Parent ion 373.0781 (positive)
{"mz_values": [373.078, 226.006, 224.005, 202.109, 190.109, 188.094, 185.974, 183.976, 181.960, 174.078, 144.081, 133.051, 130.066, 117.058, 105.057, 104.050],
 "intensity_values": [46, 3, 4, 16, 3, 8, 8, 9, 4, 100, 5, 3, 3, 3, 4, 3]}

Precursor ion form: [M+H]+. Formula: C16H17BrN6. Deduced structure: Cn1ncc2c(NC3CCN(c4ccccc4Br)C3)ncnc21. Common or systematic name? 1-(2-bromophenyl)-N-{1-methyl-1H-pyrazolo[3,4-d]pyrimidin-4-yl}pyrrolidin-3-amine. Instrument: Bruker timsTOF Pro 2. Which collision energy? stepped 20/40/60 eV. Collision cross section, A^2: 173.8.
